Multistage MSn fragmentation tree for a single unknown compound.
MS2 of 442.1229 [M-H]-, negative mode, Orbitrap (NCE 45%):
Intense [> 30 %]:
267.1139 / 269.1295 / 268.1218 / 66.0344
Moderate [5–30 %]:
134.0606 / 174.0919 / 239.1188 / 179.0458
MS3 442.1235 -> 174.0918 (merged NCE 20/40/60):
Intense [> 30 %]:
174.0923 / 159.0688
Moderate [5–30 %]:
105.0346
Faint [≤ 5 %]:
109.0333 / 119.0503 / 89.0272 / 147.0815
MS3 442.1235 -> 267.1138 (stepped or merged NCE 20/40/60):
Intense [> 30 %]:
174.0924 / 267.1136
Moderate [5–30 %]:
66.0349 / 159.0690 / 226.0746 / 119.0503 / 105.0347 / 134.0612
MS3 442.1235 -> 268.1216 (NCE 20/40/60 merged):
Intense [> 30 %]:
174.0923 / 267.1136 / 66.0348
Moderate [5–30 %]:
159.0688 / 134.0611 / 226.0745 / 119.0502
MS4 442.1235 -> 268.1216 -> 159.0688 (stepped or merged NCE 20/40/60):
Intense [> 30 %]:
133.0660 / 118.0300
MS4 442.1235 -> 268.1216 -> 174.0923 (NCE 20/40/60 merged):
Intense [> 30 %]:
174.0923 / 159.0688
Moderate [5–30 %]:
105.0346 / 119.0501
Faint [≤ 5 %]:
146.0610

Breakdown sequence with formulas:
C22H21FN3O4S- -(C11H9FN2O3S)-> C11H12NO-
C22H21FN3O4S- -(C6H6FNO2S)-> C16H15N2O2-
C22H21FN3O4S- -(C6H5FNO2S)-> C16H16N2O2- -(C6H7NO)-> C10H9NO-
C22H21FN3O4S- -(C6H5FNO2S)-> C16H16N2O2- -(C5H4NO)-> C11H12NO-
Q: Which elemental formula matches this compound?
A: C22H22FN3O4S
Q: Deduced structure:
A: c1ccc(F)c(NS(=O)(=O)c2c[nH]c(C(=O)N(Cc3ccc(OC)cc3)C3CC3)c2)c1
